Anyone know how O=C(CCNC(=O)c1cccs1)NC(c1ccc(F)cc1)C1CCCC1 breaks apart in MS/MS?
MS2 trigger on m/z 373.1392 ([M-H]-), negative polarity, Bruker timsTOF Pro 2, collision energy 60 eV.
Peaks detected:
82.9958|100 C4H3S-,95.0295|16 C6H4F-,109.0476|4
